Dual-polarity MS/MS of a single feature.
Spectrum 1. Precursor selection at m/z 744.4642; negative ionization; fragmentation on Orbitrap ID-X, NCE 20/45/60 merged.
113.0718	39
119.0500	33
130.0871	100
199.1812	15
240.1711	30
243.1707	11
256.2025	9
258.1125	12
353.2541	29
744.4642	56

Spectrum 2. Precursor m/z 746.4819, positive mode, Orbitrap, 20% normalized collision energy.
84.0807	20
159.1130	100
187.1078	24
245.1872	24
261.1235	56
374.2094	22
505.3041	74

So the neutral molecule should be 745.4715 from 744.4642 as [M-H]-; 745.4746 from 746.4819 as [M+H]+.
What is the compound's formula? C38H63N7O8
Annotated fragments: from the [M-H]- precursor, 240.1711 C12H22N3O2-; 199.1812 C11H23N2O-; 130.0871 C6H12NO2-; 119.0500 C8H7O-; 113.0718 C5H9N2O-
Give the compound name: Neuromedin N
Structure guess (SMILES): O=C(NC(Cc1ccc(O)cc1)C(=O)NC(C(=O)NC(CC(C)C)C(=O)O)C(C)CC)C1CCCN1C(=O)C(NC(=O)C(N)CCCCN)C(C)CC
